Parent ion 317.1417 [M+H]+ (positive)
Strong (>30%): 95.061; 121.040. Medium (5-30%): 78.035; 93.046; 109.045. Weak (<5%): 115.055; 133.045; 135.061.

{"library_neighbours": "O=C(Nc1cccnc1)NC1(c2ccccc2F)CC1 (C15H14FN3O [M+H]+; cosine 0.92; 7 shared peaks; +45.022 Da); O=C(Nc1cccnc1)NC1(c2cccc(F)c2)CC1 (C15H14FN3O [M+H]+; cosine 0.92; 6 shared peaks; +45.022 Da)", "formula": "C16H17FN4O2", "precursor_ion": "C16H18FN4O2+", "fragments": "135.061 C9H8F+; 109.045 C7H6F+", "diagnostic_ions": "109.045 = fluorobenzyl", "groups": "amide, urea, benzene ring, pyridine, aryl fluoride", "smiles": "NC(=O)C(CNC(=O)Nc1ccncc1)Cc1ccc(F)cc1", "name": "2-[(4-fluorophenyl)methyl]-3-{[(pyridin-4-yl)carbamoyl]amino}propanamide", "instrument": "Bruker timsTOF Pro 2", "collision_energy": "60 eV", "ccs": "178.5"}
